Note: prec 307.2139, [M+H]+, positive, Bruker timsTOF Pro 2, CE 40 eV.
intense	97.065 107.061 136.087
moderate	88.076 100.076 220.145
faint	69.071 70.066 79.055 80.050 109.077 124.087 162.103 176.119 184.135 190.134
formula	C16H26N4O2
smiles	Cc1cnc(C)c(NCC2(N3CCOCC3)CCCOC2)n1
